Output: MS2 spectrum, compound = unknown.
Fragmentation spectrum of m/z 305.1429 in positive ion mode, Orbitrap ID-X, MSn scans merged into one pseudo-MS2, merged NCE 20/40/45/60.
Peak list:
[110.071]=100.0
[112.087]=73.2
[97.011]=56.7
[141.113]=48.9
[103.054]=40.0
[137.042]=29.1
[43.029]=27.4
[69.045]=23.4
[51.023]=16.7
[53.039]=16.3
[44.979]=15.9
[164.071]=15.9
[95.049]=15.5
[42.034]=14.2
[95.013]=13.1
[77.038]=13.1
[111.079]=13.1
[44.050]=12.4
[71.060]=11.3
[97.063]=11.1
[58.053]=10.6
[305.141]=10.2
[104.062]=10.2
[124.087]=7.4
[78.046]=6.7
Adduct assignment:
[M+H]+
Which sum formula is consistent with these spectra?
C15H20N4OS
Tentative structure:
CC(CNC(=O)C1CCCc2sccc21)c1nncn1C
